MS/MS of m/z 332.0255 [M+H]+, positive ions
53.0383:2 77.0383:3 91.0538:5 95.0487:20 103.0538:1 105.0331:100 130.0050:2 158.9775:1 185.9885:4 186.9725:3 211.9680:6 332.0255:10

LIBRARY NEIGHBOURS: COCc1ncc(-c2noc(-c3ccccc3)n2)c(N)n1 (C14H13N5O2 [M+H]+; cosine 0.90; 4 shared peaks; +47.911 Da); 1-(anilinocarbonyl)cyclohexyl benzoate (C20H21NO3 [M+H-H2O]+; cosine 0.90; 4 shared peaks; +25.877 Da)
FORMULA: C15H10ClN3O2S
FRAGMENTS: 211.9680 C7H3ClN3OS+; 105.0331 C7H5O+; 91.0538 C7H7+
SMILES: O=C(CSc1nc(=O)n2cc(Cl)ccc2n1)c1ccccc1
NAME: 7-chloro-2-[(2-oxo-2-phenylethyl)sulfanyl]-4H-pyrido[1,2-a][1,3,5]triazin-4-one
INSTRUMENT: Orbitrap ID-X
COLLISION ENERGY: NCE 20/30/60 merged
